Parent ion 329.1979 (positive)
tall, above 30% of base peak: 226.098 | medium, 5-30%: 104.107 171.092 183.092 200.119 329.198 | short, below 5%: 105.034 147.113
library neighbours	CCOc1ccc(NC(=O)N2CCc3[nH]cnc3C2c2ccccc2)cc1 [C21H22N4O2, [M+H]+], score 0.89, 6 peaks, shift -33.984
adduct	[M+H]+
neutral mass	328.1899
candidate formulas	C15H25FN4O3 (-1.4 ppm), C18H24N4O2 (+2.1 ppm), C13H30FN2O4P (-6.4 ppm), C11H21FN10O (+6.8 ppm), C15H25F5N2 (-9.6 ppm); 29 CHNOPSFCl formulas within 10 ppm
formula	C18H24N4O2
fragments	226.098 C13H12N3O+, 200.119 C12H14N3+, 183.092 C12H11N2+, 171.092 C11H11N2+, 104.107 C5H14NO+
smiles	c1ccc(C2c3nc[nH]c3CCN2C(=O)NC(CC)COC)cc1
instrument	Bruker timsTOF Pro 2
collision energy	20 eV
ccs	177.2
